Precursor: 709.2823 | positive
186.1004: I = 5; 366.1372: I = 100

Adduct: [2M+Na]+
Formula: C17H21N5OS
Fragments: 186.1004 C9H13N3Na+
Rdbe: 10
Smiles: c1(C(NC(=O)N2CCN(c3ccccn3)CC2)C2CC2)nccs1
Instrument: Bruker timsTOF Pro 2
Collision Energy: 20/40/60 eV combined
Ccs: 264.0
